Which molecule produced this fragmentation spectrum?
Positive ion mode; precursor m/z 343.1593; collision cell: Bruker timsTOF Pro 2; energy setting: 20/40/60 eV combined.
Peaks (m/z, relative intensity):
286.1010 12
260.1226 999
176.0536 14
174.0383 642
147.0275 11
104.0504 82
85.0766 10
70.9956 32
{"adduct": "[M+H]+", "formula": "C18H22N4OS", "smiles": "O=C(NC1CC1)N1CCN(Cc2csc(-c3ccccc3)n2)CC1"}
